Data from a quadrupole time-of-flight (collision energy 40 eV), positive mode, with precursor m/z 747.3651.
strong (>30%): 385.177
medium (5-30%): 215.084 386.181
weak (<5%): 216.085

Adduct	[2M+Na]+
Formula	C16H30N2O5S
Smiles	CC(C)CC(C)(CC(=O)O)C(=O)N(C)C1CCN(S(C)(=O)=O)CC1
